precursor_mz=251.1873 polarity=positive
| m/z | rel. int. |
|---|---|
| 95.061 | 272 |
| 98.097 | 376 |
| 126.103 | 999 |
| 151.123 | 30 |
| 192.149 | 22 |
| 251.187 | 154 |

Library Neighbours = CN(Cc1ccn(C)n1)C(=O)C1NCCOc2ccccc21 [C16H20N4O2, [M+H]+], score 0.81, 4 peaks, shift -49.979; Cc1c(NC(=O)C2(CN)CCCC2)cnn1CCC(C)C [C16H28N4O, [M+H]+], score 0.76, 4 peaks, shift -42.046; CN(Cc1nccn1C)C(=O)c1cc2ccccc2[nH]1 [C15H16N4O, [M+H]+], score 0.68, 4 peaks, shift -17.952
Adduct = [M+H]+
Formula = C13H22N4O
Precursor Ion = C13H23N4O+
Fragments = 126.103 C6H12N3+; 98.097 C6H12N+; 95.061 C5H7N2+
Smiles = CN(Cc1nccn1C)C(=O)C1CCCCCN1
Instrument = Bruker timsTOF Pro 2
Collision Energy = 20 eV
Ccs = 157.0
